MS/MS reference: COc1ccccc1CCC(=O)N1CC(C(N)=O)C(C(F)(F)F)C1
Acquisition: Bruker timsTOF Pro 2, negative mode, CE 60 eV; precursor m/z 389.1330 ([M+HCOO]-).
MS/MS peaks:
92.013;100%  146.061;92%  121.040;40%  144.045;26%  112.021;18%  122.025;8%  93.046;3%  283.096;3%  197.080;3%  178.089;3%  119.037;2%
Collision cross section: 191.8
